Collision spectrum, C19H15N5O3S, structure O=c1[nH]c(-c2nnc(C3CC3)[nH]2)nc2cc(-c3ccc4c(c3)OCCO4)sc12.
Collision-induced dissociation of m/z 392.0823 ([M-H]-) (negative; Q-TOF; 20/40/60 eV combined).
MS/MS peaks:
30-100%: [336.057 [C16H10N5O2S-] 392.083 [C19H14N5O3S-]]
5-30%: [267.010 308.049 364.051 [C17H10N5O3S-]]
0-5%: [133.052 293.026 362.071 [C18H12N5O2S-]]
Collision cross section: 216.4
